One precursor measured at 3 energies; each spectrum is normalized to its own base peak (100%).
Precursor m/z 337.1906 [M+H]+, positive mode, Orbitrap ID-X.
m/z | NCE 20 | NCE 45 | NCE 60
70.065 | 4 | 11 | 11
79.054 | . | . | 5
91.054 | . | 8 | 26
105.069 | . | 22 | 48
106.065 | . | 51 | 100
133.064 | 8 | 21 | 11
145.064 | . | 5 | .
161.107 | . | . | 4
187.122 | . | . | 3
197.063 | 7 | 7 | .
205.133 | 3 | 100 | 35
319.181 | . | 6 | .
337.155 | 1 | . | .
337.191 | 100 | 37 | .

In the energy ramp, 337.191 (C21H25N2O2+) starts as the base peak and 106.065 (C7H8N+) ends as it.
Molecular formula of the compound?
C21H24N2O2
What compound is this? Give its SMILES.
Cc1cc(NC(=O)CCc2ccccc2)ccc1N1CCCCC1=O
